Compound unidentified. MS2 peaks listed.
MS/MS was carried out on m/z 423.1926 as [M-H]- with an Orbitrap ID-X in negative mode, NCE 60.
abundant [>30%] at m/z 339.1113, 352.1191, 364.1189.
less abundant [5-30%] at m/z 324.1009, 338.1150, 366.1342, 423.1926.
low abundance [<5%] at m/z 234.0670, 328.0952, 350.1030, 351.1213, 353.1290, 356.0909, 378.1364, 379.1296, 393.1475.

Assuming [M-H]-, subtracting the adduct gives 423.1926 + 1.0073 = 424.1999 Da for the neutral.
Elemental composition C25H24N6O (-3.0 ppm, RDBE 17), picked from 64 formulas within 5 ppm.
Annotated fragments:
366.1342 C22H16N5O-, loss of C3H7N
364.1189 C22H14N5O-, loss of C3H9N
352.1191 C21H14N5O-, loss of C4H9N
339.1113 C20H13N5O-, loss of C5H10N
338.1150 C21H14N4O-, loss of C4H9N2
324.1009 C20H12N4O-, loss of C5H11N2
The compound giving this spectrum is Pibenzimol, C25H24N6O, SMILES CN1CCN(c2ccc3nc(-c4ccc5nc(-c6ccc(O)cc6)[nH]c5c4)[nH]c3c2)CC1.
What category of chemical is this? Organoheterocyclic compounds > Benzimidazoles > Phenylbenzimidazoles
